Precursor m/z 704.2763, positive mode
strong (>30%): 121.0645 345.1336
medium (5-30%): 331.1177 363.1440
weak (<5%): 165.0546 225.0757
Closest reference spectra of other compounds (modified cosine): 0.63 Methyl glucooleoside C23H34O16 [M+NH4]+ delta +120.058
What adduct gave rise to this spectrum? [M+NH4]+
Give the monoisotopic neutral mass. 686.2422
Give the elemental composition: C31H42O17
Double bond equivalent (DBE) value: 11
Natural-product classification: Terpenoids; Monoterpenoids
Putative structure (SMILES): CC=C1C(OC2OC(COC3OC(CO)C(O)C(O)C3O)C(O)C(O)C2O)OC=C(C(=O)OC)C1CC(=O)OCCc1ccc(O)cc1
Which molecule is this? Excelside b
Instrument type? Orbitrap ID-X
CE: NCE 15
